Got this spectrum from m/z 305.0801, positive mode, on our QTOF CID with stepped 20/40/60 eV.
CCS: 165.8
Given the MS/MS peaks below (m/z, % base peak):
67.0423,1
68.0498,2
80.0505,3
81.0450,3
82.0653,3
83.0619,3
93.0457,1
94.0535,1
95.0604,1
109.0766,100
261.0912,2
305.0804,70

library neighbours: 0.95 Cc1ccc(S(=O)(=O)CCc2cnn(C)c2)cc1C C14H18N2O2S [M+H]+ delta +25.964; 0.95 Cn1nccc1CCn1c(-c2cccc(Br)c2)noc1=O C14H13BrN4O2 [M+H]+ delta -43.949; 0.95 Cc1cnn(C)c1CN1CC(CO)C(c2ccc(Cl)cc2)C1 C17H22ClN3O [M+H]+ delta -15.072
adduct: [M+H]+
candidate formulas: C14H13ClN4O2 (+0.4 ppm), C8H15ClF2N4O4 (-7.1 ppm), C7H18ClN4O5P (+8.2 ppm); 69 CHNOPSFCl formulas within 10 ppm
formula: C14H13ClN4O2
smiles: Cn1nccc1CCn1c(-c2ccccc2Cl)noc1=O
